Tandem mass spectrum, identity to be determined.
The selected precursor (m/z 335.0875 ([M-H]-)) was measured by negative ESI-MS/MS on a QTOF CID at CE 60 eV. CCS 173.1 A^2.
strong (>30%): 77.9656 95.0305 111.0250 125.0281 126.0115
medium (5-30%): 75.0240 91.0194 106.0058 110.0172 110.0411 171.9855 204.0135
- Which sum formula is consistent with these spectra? C16H17FN2O3S
- Top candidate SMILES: COc1c(F)cccc1S(=O)(=O)NC1Cc2ccccc2C1N
